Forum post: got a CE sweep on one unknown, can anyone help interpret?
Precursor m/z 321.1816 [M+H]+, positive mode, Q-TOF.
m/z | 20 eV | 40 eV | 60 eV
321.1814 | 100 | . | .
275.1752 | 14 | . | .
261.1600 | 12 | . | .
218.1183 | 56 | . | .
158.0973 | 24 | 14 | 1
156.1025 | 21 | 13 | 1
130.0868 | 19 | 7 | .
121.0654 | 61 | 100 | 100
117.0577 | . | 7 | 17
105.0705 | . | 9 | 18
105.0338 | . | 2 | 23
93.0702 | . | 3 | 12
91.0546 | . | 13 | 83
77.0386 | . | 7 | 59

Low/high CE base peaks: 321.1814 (C17H25N2O4+) / 121.0654 (C8H9O+).
FRAGMENTS	275.1752 C16H23N2O2+; 261.1600 C15H21N2O2+; 218.1183 C13H16NO2+; 158.0973 C11H12N+; 156.1025 C8H14NO2+; 130.0868 C6H12NO2+; 121.0654 C8H9O+; 117.0577 C8H7N+
FORMULA	C17H24N2O4
SMILES	CCN(CC(=O)O)C1CC(NC(=O)C(OC)c2ccccc2)C1
